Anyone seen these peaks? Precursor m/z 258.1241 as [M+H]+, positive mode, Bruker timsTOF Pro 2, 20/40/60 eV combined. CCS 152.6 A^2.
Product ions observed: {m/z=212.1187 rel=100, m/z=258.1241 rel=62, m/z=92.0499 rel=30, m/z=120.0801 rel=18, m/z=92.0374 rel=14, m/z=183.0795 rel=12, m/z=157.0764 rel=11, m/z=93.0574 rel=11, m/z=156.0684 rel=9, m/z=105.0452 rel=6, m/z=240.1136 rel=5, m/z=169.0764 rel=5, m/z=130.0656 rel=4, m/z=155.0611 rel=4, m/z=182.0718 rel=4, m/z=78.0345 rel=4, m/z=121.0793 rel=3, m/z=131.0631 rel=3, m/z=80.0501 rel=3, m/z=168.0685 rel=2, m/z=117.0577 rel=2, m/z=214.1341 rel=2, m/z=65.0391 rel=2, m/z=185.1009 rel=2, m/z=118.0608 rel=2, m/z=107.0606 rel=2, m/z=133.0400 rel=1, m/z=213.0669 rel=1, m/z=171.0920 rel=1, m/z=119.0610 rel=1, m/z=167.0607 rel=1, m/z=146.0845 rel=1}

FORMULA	C14H15N3O2
RDBE	9
SMILES	CCN(Cc1ccccn1)c1cccc(C(=O)O)n1
